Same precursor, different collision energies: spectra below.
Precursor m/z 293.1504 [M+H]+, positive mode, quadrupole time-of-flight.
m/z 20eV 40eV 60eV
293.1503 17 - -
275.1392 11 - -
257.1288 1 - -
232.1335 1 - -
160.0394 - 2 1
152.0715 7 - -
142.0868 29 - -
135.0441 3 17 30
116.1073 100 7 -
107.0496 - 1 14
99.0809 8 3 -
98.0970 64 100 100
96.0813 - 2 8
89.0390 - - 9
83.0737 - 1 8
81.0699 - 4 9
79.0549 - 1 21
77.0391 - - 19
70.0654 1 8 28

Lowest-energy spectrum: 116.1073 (C6H14NO+) on top. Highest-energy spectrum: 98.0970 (C6H12N+) on top.
Fragmentation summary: 275.1392 C15H19N2O3+; 142.0868 C7H12NO2+; 135.0441 C8H7O2+; 116.1073 C6H14NO+; 107.0496 C7H7O+; 98.0970 C6H12N+; 79.0549 C6H7+; 77.0391 C6H5+
What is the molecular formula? C15H20N2O4
What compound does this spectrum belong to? rac-3-({[(2R,3R)-3-hydroxy-2-methylpiperidine-1-carbonyl]amino}methyl)benzoic acid
Top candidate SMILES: CC1C(O)CCCN1C(=O)NCc1cccc(C(=O)O)c1
